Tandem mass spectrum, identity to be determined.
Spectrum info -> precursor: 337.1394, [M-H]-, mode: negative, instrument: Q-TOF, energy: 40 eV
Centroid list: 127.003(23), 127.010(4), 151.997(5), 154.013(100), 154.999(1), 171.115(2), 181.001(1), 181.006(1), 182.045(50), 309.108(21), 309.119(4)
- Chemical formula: C17H23FN2O2S
- Groups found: amide, alcohol, tertiary amine, thioether, benzene ring, aryl fluoride
- Write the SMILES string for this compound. CN(CC(=O)NC1CCSc2c(F)cccc21)C1CCCC1O
